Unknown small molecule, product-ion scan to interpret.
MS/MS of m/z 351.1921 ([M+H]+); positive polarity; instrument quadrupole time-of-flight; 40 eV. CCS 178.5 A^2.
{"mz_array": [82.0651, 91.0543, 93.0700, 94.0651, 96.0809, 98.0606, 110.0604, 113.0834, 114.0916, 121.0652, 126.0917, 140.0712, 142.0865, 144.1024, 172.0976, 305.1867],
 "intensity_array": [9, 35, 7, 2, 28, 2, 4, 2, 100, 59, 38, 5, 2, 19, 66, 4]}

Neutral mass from [M+H]+: 351.1921 - 1.0073 = 350.1848 Da.
With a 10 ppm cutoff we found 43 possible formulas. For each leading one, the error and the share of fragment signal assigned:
C11H26N8O3S -0.1 ppm, 98%
C18H26N2O5 +1.9 ppm, 100%
C16H28F2N2O2S +2.5 ppm, 100%
C13H24F2N6O3 -8.5 ppm, 100%
Rather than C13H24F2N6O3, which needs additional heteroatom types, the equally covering C18H26N2O5 is selected (+1.9 ppm, RDBE 7).
What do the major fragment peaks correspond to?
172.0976 C8H14NO3+, loss of C10H13NO2
144.1024 C7H14NO2+, loss of C11H13NO3
126.0917 C7H12NO+, loss of C11H15NO4
121.0652 C8H9O+, loss of C10H18N2O4
114.0916 C6H12NO+, loss of C12H15NO4
96.0809 C6H10N+, loss of C12H17NO5
93.0700 C7H9+, loss of C11H18N2O5
91.0543 C7H7+, loss of C11H20N2O5; benzyl/tropylium
82.0651 C5H8N+, loss of C13H19NO5
Cleavage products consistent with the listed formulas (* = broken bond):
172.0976 *CN1CCCC1(COC)C(=O)O
126.0917 *CN1CCCC1(*)COC
121.0652 *Cc1ccccc1OC
114.0916 *N1CCCC1(*)COC
Confirmed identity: 2-(methoxymethyl)-1-({[(2-methoxyphenyl)methyl](methyl)carbamoyl}methyl)pyrrolidine-2-carboxylic acid, C18H26N2O5, COCC1(C(=O)O)CCCN1CC(=O)N(C)Cc1ccccc1OC
